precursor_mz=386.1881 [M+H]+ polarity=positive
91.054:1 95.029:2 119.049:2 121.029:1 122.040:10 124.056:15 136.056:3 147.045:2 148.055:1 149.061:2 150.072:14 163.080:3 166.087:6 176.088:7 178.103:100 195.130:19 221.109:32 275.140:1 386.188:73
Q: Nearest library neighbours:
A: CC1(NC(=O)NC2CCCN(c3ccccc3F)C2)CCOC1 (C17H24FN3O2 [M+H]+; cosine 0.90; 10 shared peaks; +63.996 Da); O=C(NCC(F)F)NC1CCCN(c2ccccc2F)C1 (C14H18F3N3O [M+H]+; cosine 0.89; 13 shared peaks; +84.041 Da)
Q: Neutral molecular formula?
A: C21H24FN3O3
Q: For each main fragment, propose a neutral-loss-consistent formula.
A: 221.109 C12H14FN2O+; 195.130 C11H16FN2+; 178.103 C11H13FN+; 150.072 C9H9FN+; 124.056 C7H7FN+
Q: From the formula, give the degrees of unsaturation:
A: 11
Q: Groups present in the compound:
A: aniline nitrogen, urea, benzene ring, piperidine, aryl fluoride
Q: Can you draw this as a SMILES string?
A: O=C(NCC1COc2ccccc2O1)NC1CCN(c2ccc(F)cc2)CC1
Q: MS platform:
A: Bruker timsTOF Pro 2
Q: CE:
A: 20/40/60 eV combined
Q: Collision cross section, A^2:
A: 186.8
